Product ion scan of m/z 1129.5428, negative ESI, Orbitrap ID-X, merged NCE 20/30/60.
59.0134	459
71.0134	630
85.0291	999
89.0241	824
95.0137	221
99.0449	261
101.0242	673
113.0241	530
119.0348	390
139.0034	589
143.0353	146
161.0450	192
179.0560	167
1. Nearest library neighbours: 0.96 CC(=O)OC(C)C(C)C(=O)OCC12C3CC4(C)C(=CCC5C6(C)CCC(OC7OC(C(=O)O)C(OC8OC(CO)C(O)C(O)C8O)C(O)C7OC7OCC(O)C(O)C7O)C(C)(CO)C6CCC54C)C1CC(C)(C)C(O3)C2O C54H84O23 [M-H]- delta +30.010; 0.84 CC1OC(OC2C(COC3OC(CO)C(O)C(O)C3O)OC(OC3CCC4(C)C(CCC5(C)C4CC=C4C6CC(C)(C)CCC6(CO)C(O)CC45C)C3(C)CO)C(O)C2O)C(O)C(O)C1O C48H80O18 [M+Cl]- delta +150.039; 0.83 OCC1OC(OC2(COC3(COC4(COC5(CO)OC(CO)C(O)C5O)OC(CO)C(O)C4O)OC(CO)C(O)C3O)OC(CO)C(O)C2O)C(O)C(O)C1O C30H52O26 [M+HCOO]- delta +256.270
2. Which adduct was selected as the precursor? [M-H]-
3. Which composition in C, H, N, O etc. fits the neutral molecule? C55H86O24
4. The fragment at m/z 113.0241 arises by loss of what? C50H80O21
5. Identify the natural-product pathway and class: Terpenoids; Triterpenoids
6. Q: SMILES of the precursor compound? CC=C(C)C(=O)OC1C(O)C2(COC(C)=O)C(O)CC3(C)C(=CCC4C5(C)CCC(OC6OC(C(=O)O)C(OC7OC(CO)C(O)C(O)C7O)C(O)C6OC6OC(CO)C(O)C(O)C6O)C(C)(CO)C5CCC43C)C2CC1(C)C
